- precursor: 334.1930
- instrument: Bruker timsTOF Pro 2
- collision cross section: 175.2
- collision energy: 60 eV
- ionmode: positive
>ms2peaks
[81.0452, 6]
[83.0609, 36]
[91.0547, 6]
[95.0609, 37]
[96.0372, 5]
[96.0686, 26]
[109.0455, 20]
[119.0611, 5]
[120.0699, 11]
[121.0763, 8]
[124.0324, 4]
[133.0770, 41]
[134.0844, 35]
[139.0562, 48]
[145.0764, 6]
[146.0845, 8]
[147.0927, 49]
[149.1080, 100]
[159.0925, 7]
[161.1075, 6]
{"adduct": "[M+H]+", "formula": "C18H24FN3O2", "groups": "methoxy, secondary amine, benzene ring, imidazole, aryl fluoride", "smiles": "COc1cccc(CNC(c2nccn2C)C2CCOCC2)c1F"}
